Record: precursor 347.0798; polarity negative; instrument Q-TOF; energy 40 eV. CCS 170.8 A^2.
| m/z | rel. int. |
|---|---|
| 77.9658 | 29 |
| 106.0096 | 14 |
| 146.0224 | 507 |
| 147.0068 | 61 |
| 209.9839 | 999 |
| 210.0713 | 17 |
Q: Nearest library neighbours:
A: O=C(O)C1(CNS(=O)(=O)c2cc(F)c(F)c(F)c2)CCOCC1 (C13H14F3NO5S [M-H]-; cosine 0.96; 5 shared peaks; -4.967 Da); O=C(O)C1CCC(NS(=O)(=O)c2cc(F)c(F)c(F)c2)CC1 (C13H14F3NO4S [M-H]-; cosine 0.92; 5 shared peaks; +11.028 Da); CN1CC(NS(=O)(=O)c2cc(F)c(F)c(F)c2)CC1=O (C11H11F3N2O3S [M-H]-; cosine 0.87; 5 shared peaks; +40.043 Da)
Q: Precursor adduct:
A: [M-H]-
Q: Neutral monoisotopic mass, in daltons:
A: 348.0868
Q: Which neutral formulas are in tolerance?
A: C13H15F3N4O2S (+0.8 ppm), C8H16ClF3N8S (+3.3 ppm), C11H19ClF2N2O6 (-8.3 ppm), C11H23ClFN2O3PS (+9.0 ppm), C12H17FN4O5S (-9.5 ppm); 108 CHNOPSFCl formulas within 10 ppm
Q: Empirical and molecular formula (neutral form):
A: C13H15F3N4O2S
Q: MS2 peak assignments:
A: 209.9839 C6H3F3NO2S-
Q: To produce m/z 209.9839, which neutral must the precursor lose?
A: C7H11N3
Q: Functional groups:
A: sulfonamide; benzene ring; aryl fluoride
Q: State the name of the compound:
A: 3,4,5-trifluoro-N-[2-methyl-1-(5-methyl-4H-1,2,4-triazol-3-yl)propyl]benzene-1-sulfonamide
Q: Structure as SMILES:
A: Cc1nnc(C(NS(=O)(=O)c2cc(F)c(F)c(F)c2)C(C)C)[nH]1
